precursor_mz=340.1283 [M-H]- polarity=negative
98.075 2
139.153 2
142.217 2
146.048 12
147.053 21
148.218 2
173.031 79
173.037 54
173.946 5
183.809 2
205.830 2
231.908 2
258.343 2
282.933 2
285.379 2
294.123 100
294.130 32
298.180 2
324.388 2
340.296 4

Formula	C16H18F3N3O2
Precursor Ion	C16H17F3N3O2-
Groups	amide, alcohol, benzene ring, pyrazole, trifluoromethyl
Name	1-ethyl-N-{3-hydroxy-1-[3-(trifluoromethyl)phenyl]propyl}-1H-pyrazole-4-carboxamide
Smiles	CCn1cc(C(=O)NC(CCO)c2cccc(C(F)(F)F)c2)cn1
Instrument	Bruker timsTOF Pro 2
Collision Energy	20/40/60 eV combined
Ccs	201.2
